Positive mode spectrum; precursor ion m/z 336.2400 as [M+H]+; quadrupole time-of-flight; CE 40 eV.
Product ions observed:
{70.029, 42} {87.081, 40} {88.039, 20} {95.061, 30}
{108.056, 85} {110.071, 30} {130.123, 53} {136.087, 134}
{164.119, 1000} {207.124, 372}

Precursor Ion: C17H30N5O2+
Formula: C17H29N5O2
Rdbe: 6
Smiles: CCC1(C)CN(C(=O)NC2CCCN(c3cnn(C)c3)C2)CCO1
Name: 2-ethyl-2-methyl-N-[1-(1-methyl-1H-pyrazol-4-yl)piperidin-3-yl]morpholine-4-carboxamide
